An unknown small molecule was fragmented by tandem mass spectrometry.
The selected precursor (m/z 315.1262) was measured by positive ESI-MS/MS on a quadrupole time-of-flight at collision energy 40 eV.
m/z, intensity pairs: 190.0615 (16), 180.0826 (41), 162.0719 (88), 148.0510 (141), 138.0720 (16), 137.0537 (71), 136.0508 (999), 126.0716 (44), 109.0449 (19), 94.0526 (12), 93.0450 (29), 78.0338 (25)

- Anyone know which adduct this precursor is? [M+H]+
- MONOISOTOPIC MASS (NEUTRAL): 314.1179
- Which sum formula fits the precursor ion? C16H16FN4O2+
- Major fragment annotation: 162.0719 C10H9FN+, 148.0510 C7H6N3O+, 136.0508 C6H6N3O+
- what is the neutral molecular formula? C16H15FN4O2
- Ring/double-bond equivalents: 11
- SMILES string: Cc1ccc(NC(=O)CCn2nc3ccccn3c2=O)cc1F
